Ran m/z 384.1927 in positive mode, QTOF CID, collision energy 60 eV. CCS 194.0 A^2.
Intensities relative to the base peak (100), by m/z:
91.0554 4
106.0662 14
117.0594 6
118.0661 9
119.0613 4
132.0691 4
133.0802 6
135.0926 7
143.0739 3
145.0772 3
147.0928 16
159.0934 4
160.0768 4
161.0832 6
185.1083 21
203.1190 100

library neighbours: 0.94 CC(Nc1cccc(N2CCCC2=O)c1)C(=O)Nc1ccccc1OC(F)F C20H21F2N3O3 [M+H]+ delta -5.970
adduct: [M+H]+
formula: C21H25N3O4
fragments: 203.1190 C12H15N2O+, 185.1083 C12H13N2+, 147.0928 C9H11N2+
smiles: COc1ccc(OC)c(NC(=O)C(C)Nc2cccc(N3CCCC3=O)c2)c1
name: N-(2,5-dimethoxyphenyl)-2-{[3-(2-oxopyrrolidin-1-yl)phenyl]amino}propanamide
